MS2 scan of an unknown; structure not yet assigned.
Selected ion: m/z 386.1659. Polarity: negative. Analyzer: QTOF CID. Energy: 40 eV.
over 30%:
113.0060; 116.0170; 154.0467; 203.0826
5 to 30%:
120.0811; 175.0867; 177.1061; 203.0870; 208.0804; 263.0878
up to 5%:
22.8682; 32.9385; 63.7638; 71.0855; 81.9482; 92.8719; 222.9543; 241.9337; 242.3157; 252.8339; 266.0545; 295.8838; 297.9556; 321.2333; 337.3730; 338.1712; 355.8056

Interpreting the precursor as [M-H]- gives M = 386.1659 + 1.0073, i.e. 387.1732 Da.
Of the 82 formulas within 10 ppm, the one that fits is C19H25N5O2S (+0.7 ppm, RDBE 10).
Sub-formulas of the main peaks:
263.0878 C13H15N2O2S-, loss of C6H9N3
203.0826 C11H11N2O2-, loss of C8H13N3S
175.0867 C10H11N2O-, loss of C9H13N3OS
120.0811 C8H10N-, loss of C11H14N4O2S
116.0170 C4H6NOS-, loss of C15H18N4O
Substructure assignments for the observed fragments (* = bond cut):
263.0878 *SC(C)C(=O)NCC(=O)Nc1c(C)cccc1C
203.0826 *C(=O)NCC(=O)Nc1c(C)cccc1C
175.0867 *NCC(=O)Nc1c(C)cccc1C
120.0811 *Nc1c(C)cccc1C
Record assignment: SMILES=C=CCn1c(C)nnc1SC(C)C(=O)NCC(=O)Nc1c(C)cccc1C; formula=C19H25N5O2S
